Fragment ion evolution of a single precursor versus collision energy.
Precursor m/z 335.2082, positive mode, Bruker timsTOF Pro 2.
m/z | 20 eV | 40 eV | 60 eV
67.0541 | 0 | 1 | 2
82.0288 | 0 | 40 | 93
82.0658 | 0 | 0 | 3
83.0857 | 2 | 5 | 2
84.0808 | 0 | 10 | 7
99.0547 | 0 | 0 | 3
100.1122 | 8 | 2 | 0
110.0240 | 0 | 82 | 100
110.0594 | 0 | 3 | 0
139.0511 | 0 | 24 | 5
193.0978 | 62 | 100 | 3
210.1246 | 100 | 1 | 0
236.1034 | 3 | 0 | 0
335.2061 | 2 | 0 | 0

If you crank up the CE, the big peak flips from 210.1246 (C10H16N3O2+) to 110.0240 (C5H4NO2+).
What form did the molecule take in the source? [M+H]+. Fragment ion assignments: 210.1246 C10H16N3O2+, 193.0978 C10H13N2O2+, 139.0511 C6H7N2O2+, 110.0240 C5H4NO2+, 84.0808 C5H10N+, 82.0288 C4H4NO+. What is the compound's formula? C17H26N4O3. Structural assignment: N(C(=O)NC1CCCCC1)C1CCN(C(=O)c2cc(C)no2)CC1.
